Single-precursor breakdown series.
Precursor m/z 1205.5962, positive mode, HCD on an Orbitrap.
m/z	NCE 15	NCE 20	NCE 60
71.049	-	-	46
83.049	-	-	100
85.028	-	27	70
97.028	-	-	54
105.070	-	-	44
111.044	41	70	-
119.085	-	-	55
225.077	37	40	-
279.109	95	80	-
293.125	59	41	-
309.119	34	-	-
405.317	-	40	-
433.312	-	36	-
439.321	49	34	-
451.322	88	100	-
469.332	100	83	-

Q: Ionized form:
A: [M+H-H2O]+
Q: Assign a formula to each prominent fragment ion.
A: 309.119 C12H21O9+; 293.125 C12H21O8+; 279.109 C11H19O8+; 111.044 C6H7O2+; 97.028 C5H5O2+; 85.028 C4H5O2+; 83.049 C5H7O+; 71.049 C4H7O+
Q: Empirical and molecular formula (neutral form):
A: C58H94O27
Q: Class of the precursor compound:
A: Prenol lipids / Terpene glycosides
Q: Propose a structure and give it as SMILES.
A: OC1C(OC2C(O)COC(OC3C(C)OC(OC4C(OC(=O)C56CCC(C)(C)CC5C5=CCC7C8(C)CC(O)C(OC9OC(CO)C(O)C(O)C9O)C(C)(CO)C8C(O)CC7(C)C5(C)CC6)OCC(O)C4O)C(O)C3O)C2O)OC(C)C(O)C1O
Q: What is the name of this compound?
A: Mi-saponin A
